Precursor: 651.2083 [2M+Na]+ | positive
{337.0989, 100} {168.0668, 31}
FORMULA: C17H18N2O2S
INSTRUMENT: Bruker timsTOF Pro 2
COLLISION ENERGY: 40 eV
CCS: 250.7
